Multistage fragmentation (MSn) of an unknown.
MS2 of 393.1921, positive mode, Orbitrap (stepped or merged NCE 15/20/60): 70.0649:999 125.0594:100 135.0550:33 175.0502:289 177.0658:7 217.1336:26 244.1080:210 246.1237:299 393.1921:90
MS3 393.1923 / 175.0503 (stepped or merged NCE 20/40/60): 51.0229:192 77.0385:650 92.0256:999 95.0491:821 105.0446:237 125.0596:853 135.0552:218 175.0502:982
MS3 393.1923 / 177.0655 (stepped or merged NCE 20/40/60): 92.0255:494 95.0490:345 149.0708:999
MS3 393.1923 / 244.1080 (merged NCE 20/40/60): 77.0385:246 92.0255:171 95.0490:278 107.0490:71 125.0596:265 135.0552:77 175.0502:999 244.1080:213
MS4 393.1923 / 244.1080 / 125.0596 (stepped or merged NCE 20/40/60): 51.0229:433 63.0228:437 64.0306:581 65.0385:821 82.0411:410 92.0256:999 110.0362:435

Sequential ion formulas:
C22H25N4O3+, minus C13H18N2O gives C9H7N2O2+
C22H25N4O3+, minus C13H16N2O gives C9H9N2O2+
C22H25N4O3+, minus C9H11NO gives C13H14N3O2+
Which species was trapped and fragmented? [M+H]+. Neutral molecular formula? C22H24N4O3. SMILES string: COc1cccc(-c2noc(C3CCCN3C(=O)Nc3cc(C)cc(C)c3)n2)c1.
